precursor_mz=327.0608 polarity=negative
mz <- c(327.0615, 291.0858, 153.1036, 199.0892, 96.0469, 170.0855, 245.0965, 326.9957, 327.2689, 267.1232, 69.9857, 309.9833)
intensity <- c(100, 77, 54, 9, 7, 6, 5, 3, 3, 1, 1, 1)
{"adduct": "[M+Cl]-", "formula": "C11H20N2O3S2", "smiles": "CCS(=O)(=O)N1CCCC(C(=O)NC2CSC2)C1", "instrument": "Bruker timsTOF Pro 2", "collision_energy": "stepped 20/40/60 eV", "ccs": "171.6"}
